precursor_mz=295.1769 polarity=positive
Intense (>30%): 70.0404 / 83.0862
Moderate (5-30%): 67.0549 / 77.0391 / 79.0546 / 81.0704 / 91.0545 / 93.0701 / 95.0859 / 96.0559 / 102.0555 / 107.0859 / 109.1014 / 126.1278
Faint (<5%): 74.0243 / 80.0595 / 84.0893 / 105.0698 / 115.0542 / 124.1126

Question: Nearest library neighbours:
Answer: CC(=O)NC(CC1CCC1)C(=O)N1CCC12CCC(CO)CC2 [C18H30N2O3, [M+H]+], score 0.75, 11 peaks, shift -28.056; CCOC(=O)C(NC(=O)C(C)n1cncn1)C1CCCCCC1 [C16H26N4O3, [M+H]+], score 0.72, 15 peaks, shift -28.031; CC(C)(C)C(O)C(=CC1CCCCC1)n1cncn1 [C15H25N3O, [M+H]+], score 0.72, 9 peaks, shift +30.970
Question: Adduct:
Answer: [M+H]+
Question: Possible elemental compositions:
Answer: C14H22N4O3 (+1.5 ppm), C12H24F2N4S (+2.2 ppm), C14H30O2S2 (+3.1 ppm), C9H23ClN8O (+4.4 ppm), C13H26O7 (+6.0 ppm); 14 CHNOPSFCl formulas within 10 ppm
Question: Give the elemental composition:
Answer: C14H22N4O3
Question: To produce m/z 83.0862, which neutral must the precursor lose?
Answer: C8H12N4O3
Question: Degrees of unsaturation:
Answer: 6
Question: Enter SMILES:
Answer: CC(C(=O)NC(CC1CCCCC1)C(=O)O)n1cncn1
Question: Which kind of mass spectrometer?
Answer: Bruker timsTOF Pro 2
Question: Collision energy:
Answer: 60 eV
Question: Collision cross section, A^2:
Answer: 178.4
